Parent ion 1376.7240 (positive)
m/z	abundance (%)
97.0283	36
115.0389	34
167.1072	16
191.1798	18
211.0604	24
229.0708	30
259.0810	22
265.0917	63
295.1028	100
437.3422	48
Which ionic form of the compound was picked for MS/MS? [M+NH4]+
What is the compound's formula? C67H106O28
Anyone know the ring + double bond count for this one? 15
Elucidated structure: C=CC(C)(O)CCC=C(C)C(=O)OC1CC2(C(=O)O)CCC3(C)C(=CCC4C5(C)CCC(OC6OC(COC7OCC(O)C(O)C7O)C(O)C(OC7OCC(O)C(O)C7O)C6OC6OC(CO)C(O)C(O)C6OC6OCC(O)C(O)C6O)C(C)(C)C5CCC43C)C2CC1(C)C
Which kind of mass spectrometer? Orbitrap ID-X
Which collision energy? NCE 20
